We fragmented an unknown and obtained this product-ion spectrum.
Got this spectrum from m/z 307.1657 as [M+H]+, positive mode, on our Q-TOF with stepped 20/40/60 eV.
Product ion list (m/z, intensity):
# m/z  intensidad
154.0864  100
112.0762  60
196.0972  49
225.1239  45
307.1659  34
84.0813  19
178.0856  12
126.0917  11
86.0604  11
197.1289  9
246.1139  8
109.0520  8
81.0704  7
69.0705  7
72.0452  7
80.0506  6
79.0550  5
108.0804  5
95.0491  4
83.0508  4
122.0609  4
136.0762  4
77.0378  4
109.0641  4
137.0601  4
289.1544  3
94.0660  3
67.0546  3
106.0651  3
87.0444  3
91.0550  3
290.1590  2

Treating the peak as [M+H]+ leaves a neutral of 307.1657 - 1.0073 = 306.1584 Da.
Filtering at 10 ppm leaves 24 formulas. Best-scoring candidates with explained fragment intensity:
C9H22N8O2S -0.7 ppm, 96%
C16H22N2O4 +1.5 ppm, 99%
C10H23N6O3P +4.9 ppm, 99%
C9H19FN8O3 +6.6 ppm, 99%
Equal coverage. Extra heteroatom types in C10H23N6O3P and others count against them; C16H22N2O4 stands (+1.5 ppm, RDBE 7).
Peak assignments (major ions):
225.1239 C11H17N2O3+, loss of C5H6O
196.0972 C10H14NO3+, loss of C6H9NO
178.0856 C10H12NO2+, loss of C6H11NO2
154.0864 C8H12NO2+, loss of C8H11NO2
126.0917 C7H12NO+, loss of C9H11NO3
112.0762 C6H10NO+, loss of C10H13NO3
84.0813 C5H10N+, loss of C11H13NO4
Give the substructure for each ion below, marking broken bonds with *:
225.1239 *CN(CCO*)C(=O)CC1CCCCC(=O)N1
196.0972 *CC(=O)N1CCOC(c2ccco2)C1
154.0864 *C(=O)CC1CCCCC(=O)N1
126.0917 *CC1CCCCC(=O)N1
All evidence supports C16H22N2O4 with the connectivity O=C1CCCCC(CC(=O)N2CCOC(c3ccco3)C2)N1.
